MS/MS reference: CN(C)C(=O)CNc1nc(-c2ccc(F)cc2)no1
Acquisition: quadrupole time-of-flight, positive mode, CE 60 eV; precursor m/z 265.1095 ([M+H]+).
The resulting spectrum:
above 30% of base peak: [75.0243, 95.0303 [C6H4F+]]
5-30%: [72.0458 [C3H6NO+], 74.0163, 83.0304, 135.0358 [C7H4FN2+], 137.0515 [C7H6FN2+]]
below 5%: [73.0086, 86.0618 [C4H8NO+], 123.0357, 163.0300 [C8H4FN2O+]]
Ion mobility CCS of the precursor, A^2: 159.3
